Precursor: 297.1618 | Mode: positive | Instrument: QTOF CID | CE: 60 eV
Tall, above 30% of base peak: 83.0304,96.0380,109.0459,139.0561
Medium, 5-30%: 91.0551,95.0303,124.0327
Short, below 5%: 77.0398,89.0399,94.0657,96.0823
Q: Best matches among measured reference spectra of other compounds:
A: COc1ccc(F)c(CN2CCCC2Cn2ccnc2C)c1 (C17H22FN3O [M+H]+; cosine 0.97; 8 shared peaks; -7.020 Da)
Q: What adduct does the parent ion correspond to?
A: [M+H]+
Q: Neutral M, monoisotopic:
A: 296.1536
Q: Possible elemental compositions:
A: C15H21FN2O3 (+3.0 ppm), C13H18F2N6 (-5.3 ppm), C9H22FN6O2P (+6.5 ppm); 25 CHNOPSFCl formulas within 10 ppm
Q: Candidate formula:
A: C15H21FN2O3
Q: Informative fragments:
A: 109.0459 = fluorobenzyl
Q: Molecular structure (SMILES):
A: COc1ccc(F)c(CN2CCCC(O)(CC(N)=O)C2)c1
